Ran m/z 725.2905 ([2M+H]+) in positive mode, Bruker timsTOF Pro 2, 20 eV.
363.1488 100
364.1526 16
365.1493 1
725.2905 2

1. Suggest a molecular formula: C17H22N4O3S
2. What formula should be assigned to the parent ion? C34H45N8O6S2+
